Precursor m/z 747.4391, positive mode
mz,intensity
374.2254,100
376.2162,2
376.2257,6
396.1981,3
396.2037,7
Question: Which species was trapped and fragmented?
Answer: [2M+H]+
Question: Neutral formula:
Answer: C24H27N3O
Question: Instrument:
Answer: Bruker timsTOF Pro 2
Question: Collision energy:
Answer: 20 eV
Question: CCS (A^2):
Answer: 286.5
